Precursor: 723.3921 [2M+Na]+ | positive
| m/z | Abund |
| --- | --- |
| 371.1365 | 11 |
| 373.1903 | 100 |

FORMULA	C19H27FN2O3
FRAGMENTS	373.1903 C19H27FN2NaO3+
INSTRUMENT	Bruker timsTOF Pro 2
COLLISION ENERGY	20 eV
CCS	254.0
